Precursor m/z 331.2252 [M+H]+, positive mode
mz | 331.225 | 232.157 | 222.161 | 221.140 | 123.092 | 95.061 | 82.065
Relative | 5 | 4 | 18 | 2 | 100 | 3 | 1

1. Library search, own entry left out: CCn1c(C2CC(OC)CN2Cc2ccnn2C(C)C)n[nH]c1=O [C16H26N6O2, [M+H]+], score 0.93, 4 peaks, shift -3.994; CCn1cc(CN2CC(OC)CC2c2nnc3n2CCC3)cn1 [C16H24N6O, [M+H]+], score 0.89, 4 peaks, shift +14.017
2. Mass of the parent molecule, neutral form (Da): 330.2168
3. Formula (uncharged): C17H26N6O
4. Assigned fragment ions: 222.161 C12H20N3O+, 123.092 C7H11N2+
5. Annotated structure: CCc1nn(C)cc1CN1CC(OC)CC1c1nnc2n1CCC2
6. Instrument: Bruker timsTOF Pro 2
7. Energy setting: stepped 20/40/60 eV
8. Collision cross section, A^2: 176.0
